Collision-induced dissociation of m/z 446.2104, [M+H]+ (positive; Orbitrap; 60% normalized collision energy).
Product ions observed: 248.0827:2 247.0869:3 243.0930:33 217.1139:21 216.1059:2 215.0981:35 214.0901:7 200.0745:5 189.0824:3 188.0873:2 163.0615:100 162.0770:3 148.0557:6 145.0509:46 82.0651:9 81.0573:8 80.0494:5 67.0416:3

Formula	C24H24FN7O
Name	Selonsertib
Smiles	Cc1cc(F)c(C(=O)Nc2cccc(-c3nncn3C(C)C)n2)cc1-n1cnc(C2CC2)c1
